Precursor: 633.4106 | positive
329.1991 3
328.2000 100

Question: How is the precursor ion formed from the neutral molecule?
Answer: [2M+Na]+
Question: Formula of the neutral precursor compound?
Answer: C17H27N3O2
Question: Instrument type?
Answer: Bruker timsTOF Pro 2
Question: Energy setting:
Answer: 20 eV
Question: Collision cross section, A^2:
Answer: 235.6
